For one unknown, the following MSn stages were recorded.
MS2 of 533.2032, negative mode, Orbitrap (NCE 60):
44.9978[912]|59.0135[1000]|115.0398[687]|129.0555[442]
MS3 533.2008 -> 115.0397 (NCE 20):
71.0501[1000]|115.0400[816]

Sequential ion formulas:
C27H33O11- -(C22H26O8)-> C5H7O3-
adduct	[M+HCOO]-
formula	C26H32O9
class	Triterpenoids
smiles	CC1(C)OC(=O)CC(O)C2(C)C1CC(=O)C1(C)C2C(O)CC2(C)C(c3ccoc3)OC(=O)C3OC321
